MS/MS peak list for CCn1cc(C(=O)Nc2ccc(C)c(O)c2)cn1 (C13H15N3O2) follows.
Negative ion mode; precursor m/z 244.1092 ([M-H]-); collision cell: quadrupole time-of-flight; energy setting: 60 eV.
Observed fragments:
mzs = { 185.033,148.039,122.062,108.045,107.036,95.061,67.030,66.001 };
intensities = { 49,305,999,201,145,126,70,124 };
annotation = ["C10H5N2O2-","C8H6NO2-","C7H8NO-","C6H6NO-","C6H5NO-","C5H7N2-","C3H3N2-",""]
Ion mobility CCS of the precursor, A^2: 156.5
